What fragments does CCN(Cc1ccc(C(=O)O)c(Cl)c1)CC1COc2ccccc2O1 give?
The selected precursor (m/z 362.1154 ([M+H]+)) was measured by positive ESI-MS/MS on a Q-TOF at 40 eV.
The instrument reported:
big peaks (above 30% of base peak) at m/z 141.0107 169.0058.
mid-size peaks (5-30%) at m/z 84.0813.
small peaks (below 5%) at m/z 86.0968 192.1024 344.1072 362.1164.
Collision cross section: 175.9
